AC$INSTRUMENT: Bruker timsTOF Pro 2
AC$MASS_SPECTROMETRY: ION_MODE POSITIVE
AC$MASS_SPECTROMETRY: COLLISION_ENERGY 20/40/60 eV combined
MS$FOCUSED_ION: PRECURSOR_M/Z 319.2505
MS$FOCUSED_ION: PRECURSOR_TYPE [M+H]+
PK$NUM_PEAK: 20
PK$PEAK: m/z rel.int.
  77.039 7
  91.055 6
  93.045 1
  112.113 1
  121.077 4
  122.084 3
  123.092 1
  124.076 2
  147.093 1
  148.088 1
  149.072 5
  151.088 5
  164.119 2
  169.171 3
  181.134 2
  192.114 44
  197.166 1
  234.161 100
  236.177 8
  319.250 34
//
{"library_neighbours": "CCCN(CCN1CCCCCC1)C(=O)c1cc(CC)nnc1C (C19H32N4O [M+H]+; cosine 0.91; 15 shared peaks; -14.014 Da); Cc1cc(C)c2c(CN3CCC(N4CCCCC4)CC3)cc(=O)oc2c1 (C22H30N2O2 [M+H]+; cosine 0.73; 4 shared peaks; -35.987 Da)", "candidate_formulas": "C18H30N4O (+4.0 ppm), C15H34N4OS (-6.6 ppm), C17H34O5 (+8.2 ppm); 8 CHNOPSFCl formulas within 10 ppm", "formula": "C18H30N4O", "smiles": "CCCN(CCN1CCCCC1)C(=O)c1cc(CC)nnc1C"}
